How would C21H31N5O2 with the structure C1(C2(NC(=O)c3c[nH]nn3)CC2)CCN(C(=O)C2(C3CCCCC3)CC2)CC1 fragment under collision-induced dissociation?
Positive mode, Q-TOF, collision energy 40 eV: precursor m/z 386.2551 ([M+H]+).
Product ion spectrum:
236.1522 2 C11H18N5O+
165.1023 3 C9H13N2O+
151.1120 46 C10H15O+
133.1015 4 C10H13+
124.1119 6 C8H14N+
123.1171 24 C9H15+
109.1013 22 C8H13+
107.0856 6 C8H11+
105.0701 5 C8H9+
95.0856 5 C7H11+
93.0702 2 C7H9+
91.0543 6 C7H7+
81.0700 100 C6H9+
79.0545 12 C6H7+
67.0543 25 C5H7+
CCS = 196.5
